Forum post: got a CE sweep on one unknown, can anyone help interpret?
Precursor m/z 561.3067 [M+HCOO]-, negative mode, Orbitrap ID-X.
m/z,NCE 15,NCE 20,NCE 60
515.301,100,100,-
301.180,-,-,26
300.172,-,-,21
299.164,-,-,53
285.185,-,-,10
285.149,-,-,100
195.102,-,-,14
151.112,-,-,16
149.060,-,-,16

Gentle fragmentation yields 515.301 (C30H43O7-) as the main ion, while stronger fragmentation makes 285.149 (C18H21O3-) the main ion.
Question: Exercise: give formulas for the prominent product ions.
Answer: 515.301 C30H43O7-; 301.180 C19H25O3-; 300.172 C19H24O3-; 299.164 C19H23O3-; 285.149 C18H21O3-; 195.102 C11H15O3-; 151.112 C10H15O-; 149.060 C9H9O2-
Question: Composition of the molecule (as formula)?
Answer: C30H44O7
Question: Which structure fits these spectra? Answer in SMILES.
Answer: CC(CC(=O)CC(C)C1CC(O)C2(C)C3=C(C(=O)CC12C)C1(C)CCC(=O)C(C)(C)C1CC3O)C(=O)O
Question: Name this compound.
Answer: Ganoderic acid A
Question: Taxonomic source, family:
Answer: Ganodermataceae
